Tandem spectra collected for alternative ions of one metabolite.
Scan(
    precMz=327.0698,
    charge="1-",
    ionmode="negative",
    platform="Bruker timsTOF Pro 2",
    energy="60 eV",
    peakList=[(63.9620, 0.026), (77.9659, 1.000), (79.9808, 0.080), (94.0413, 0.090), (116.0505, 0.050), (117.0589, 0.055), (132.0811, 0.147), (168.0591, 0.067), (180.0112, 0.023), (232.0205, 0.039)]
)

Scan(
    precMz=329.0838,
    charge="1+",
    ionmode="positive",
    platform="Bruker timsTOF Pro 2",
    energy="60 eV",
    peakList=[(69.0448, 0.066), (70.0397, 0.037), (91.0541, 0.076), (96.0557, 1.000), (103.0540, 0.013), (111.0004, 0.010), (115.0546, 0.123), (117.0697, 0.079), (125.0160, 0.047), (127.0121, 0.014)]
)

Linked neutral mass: 328.0771 from 327.0698 as [M-H]-, 328.0765 from 329.0838 as [M+H]+
1. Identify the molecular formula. C13H17ClN4O2S
2. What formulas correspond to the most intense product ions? from the [M-H]- precursor, 232.0205 C9H11ClNO2S-, 94.0413 C4H4N3-, 79.9808 H2NO2S-, 77.9659 NO2S-
3. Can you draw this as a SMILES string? CC(C)c1ccc(Cl)c(S(=O)(=O)NC(C)c2nc[nH]n2)c1
4. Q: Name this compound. 2-chloro-5-(propan-2-yl)-N-[1-(1H-1,2,4-triazol-3-yl)ethyl]benzene-1-sulfonamide
